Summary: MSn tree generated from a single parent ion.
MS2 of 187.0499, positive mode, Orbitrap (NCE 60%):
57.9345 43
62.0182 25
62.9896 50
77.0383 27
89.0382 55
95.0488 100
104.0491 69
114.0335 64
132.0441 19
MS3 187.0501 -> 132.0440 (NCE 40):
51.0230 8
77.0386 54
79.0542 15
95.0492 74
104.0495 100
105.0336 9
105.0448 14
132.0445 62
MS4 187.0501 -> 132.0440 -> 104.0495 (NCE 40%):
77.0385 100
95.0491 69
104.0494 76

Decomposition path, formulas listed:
C10H7N2O2+ -(C2HNO)-> C8H6NO+ -(CO)-> C7H6N+
Which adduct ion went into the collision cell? [M+H-H2O]+. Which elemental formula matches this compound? C10H8N2O3. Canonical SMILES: O=C(O)C1=NNC(=O)C1c1ccccc1.
